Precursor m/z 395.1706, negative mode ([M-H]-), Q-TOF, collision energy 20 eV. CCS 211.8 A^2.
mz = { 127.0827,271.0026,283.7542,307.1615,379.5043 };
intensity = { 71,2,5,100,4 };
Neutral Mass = 396.1773
Precursor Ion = C19H22F3N4O2-
Formula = C19H23F3N4O2
Rdbe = 9
Groups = amide, tertiary amine, pyridine, pyrrolidine, imidazole, trifluoromethyl
Smiles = O=C(NCC1(N2CCCC2)CCOCC1)c1ccc2nc(C(F)(F)F)cn2c1
